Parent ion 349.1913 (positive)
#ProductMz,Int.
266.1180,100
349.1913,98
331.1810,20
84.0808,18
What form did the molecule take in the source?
[M+H]+
Anyone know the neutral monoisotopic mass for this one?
348.1838
Which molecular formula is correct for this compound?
C22H24N2O2
Q: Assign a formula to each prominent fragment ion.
331.1810 C22H23N2O+, 266.1180 C17H16NO2+, 84.0808 C5H10N+
Can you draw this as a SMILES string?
C1(C(O)c2cc(-c3ccc(OC)cc3)nc3ccccc23)CCCCN1
MS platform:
Orbitrap ID-X
Energy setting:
15% (normalized)
